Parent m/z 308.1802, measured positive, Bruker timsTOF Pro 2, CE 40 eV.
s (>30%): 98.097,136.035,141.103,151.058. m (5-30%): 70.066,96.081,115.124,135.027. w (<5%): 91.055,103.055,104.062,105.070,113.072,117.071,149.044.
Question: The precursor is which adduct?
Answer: [M+H]+
Question: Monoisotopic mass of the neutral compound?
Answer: 307.1718
Question: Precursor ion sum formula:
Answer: C16H26N3OS+
Question: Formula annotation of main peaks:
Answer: 141.103 C7H13N2O+; 136.035 C8H8S+; 98.097 C6H12N+
Question: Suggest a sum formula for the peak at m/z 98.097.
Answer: C6H12N+
Question: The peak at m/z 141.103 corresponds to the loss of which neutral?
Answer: C9H13NS
Question: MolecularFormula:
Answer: C16H25N3OS
Question: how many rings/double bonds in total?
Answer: 6
Question: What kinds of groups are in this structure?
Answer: tertiary amine; urea; thioether; benzene ring; piperidine
Question: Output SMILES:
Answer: CSc1ccccc1C(C)NC(=O)NC1CCN(C)CC1
